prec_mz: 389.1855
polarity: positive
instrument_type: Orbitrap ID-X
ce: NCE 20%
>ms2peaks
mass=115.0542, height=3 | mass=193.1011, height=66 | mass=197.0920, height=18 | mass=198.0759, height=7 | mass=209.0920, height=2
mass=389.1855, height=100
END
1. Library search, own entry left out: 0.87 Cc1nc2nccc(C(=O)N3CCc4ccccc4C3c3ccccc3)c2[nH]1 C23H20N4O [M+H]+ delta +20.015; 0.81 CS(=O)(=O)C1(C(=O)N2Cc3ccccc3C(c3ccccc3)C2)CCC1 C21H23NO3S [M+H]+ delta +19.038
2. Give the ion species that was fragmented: [M+H]+
3. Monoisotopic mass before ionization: 388.1787
4. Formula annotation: C24H24N2O3
5. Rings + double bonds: 14
6. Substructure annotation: amide; benzene ring
7. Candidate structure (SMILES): O=C(c1coc(C2CCOCC2)n1)N1Cc2ccccc2C(c2ccccc2)C1
